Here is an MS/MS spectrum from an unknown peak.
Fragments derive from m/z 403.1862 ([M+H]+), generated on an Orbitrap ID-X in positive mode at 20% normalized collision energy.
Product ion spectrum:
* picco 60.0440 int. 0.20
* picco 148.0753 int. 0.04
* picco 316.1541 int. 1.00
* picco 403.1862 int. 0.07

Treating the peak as [M+H]+ leaves a neutral of 403.1862 - 1.0073 = 402.1789 Da.
Within 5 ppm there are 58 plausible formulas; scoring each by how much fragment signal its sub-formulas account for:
C21H26N2O6 -0.4 ppm, 100%
C16H27ClN6O4 +1.7 ppm, 100%
C14H26N8O4S -2.1 ppm, 100%
Equal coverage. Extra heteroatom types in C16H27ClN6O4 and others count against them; C21H26N2O6 stands (-0.4 ppm, RDBE 10).
Diagnostic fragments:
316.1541 C18H22NO4+, loss of a serine residue (C3H5NO2)
148.0753 C9H10NO+, loss of C12H17NO5
60.0440 C2H6NO+, loss of C19H21NO5
Assign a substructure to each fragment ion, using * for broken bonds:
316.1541 *Nc1cc(C=Cc2cc(OC)c(OC)c(OC)c2)ccc1OC
148.0753 *C=Cc1ccc(OC)c(N*)c1
60.0440 *C(N)CO
Solution: Ombrabulin (C21H26N2O6), SMILES COc1ccc(C=Cc2cc(OC)c(OC)c(OC)c2)cc1NC(=O)C(N)CO.
Q: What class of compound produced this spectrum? Phenylpropanoids and polyketides > Stilbenes
